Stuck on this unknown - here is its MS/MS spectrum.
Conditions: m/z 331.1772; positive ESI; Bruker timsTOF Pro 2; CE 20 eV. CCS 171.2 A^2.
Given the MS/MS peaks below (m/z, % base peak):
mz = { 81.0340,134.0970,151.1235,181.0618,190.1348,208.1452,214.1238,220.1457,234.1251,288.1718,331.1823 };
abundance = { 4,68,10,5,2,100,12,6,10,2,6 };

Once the [M+H]+ adduct is accounted for, M = 331.1772 - 1.0073 = 330.1699 Da.
10 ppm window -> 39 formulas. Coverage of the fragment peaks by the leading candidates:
C17H22N4O3 +2.2 ppm, 100%
C12H23ClN8O +4.8 ppm, 97%
C11H23N8O2P +5.3 ppm, 97%
C10H19FN10O2 +6.9 ppm, 92%
Since C17H22N4O3 explains more fragment intensity than any rival, it was chosen (+2.2 ppm, RDBE 9).
Assigned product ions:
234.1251 C12H16N3O2+, loss of C5H7NO
208.1452 C11H18N3O+, loss of C6H5NO2
181.0618 C8H9N2O3+, loss of C9H14N2
151.1235 C9H15N2+, loss of C8H8N2O3
134.0970 C9H12N+, loss of C8H11N3O3
81.0340 C5H5O+, loss of C12H18N4O2
Fragment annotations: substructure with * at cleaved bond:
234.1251 *C(=O)NCC(=O)NCc1cccc(N(C)C)c1
208.1452 *NCC(=O)NCc1cccc(N(C)C)c1
181.0618 *C(=O)CNC(=O)NCc1ccco1
151.1235 *NCc1cccc(N(C)C)c1
Result: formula C17H22N4O3, SMILES CN(C)c1cccc(CNC(=O)CNC(=O)NCc2ccco2)c1
